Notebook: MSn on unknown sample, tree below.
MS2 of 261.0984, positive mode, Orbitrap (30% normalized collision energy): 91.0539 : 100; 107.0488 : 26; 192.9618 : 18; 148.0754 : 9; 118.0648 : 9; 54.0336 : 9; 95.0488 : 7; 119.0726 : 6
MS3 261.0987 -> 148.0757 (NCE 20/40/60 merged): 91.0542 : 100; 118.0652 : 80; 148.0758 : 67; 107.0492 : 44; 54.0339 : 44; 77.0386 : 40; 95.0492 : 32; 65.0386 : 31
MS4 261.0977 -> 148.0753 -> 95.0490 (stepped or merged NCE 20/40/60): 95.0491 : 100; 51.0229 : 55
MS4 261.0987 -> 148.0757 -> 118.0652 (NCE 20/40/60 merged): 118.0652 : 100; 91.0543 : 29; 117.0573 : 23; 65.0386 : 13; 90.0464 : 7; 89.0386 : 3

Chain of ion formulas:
C12H13N4O3+ -(C3H3N3O2)-> C9H10NO+ -(C3H3N)-> C6H7O+
C12H13N4O3+ -(C3H3N3O2)-> C9H10NO+ -(CH2O)-> C8H8N+
- Which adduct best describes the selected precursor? [M+H]+
- Top-ranked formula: C12H12N4O3
- Superclass/class: Organic 1,3-dipolar compounds > Allyl-type 1,3-dipolar organic compounds > Organic nitro compounds
- Deduced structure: O=C(Cn1ccnc1[N+](=O)[O-])NCc1ccccc1
- Which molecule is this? Benznidazole
